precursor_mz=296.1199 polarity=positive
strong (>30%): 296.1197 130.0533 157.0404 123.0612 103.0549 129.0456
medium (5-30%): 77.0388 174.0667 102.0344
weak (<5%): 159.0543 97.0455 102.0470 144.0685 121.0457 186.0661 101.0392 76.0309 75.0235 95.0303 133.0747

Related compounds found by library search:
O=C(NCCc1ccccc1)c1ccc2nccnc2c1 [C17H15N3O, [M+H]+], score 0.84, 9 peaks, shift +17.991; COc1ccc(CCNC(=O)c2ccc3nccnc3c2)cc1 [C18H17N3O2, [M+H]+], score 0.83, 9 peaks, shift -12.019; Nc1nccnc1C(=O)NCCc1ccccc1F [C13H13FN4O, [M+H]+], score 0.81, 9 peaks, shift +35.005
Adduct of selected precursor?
[M+H]+
What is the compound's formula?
C17H14FN3O
Major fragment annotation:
157.0404 C9H5N2O+, 123.0612 C8H8F+, 77.0388 C6H5+
Is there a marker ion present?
77.0388 = phenyl
Please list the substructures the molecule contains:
amide, benzene ring, aryl fluoride
Identify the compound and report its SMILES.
O=C(NCCc1ccc(F)cc1)c1ccc2nccnc2c1
Instrument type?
Bruker timsTOF Pro 2
Collision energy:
stepped 20/40/60 eV
CCS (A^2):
168.4
